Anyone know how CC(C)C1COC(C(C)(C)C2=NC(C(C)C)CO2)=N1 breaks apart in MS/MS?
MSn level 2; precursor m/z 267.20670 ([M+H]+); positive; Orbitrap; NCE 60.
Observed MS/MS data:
tall, over 30% | 41.03839 [C3H5+],68.04909 [C4H6N+],69.06950 [C5H9+],181.13345 [C10H17N2O+]
medium, 5 to 30% | 45.03328 [C2H5O+],70.06476 [C4H8N+],85.07556 [C4H9N2+],113.07060 [C5H9N2O+],125.07060 [C6H9N2O+],139.08637 [C7H11N2O+]
short, up to 5% | 58.06488 [C3H8N+],69.03304 [C4H5O+],82.06473 [C5H8N+],84.08048 [C5H10N+],97.07568 [C5H9N2+]
